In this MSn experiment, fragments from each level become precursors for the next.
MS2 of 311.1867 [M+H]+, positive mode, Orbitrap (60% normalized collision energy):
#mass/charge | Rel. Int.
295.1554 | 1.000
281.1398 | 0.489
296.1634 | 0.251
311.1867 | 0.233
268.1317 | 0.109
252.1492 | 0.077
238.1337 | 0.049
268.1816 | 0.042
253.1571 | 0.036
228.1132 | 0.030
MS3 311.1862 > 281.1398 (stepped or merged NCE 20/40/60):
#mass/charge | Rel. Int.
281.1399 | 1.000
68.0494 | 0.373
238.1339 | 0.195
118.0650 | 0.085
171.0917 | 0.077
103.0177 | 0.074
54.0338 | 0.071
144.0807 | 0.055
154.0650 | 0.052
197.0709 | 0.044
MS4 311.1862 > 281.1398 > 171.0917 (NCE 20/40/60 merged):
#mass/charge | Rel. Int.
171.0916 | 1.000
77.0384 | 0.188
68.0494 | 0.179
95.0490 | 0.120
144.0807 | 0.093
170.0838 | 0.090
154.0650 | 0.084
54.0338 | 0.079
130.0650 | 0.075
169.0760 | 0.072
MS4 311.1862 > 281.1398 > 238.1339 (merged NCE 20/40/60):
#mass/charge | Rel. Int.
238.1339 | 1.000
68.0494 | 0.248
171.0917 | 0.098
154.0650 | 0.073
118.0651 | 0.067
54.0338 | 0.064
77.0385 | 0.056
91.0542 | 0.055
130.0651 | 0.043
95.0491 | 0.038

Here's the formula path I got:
C18H23N4O+ -(C2H6)-> C16H17N4O+ -(C5H6N2O)-> C11H11N2+
C18H23N4O+ -(C2H6)-> C16H17N4O+ -(CHNO)-> C15H16N3+
formula: C18H22N4O
smiles: CC(C)(C)c1cc(Nc2ccc(C(N)=O)cc2)nc(C2CC2)n1
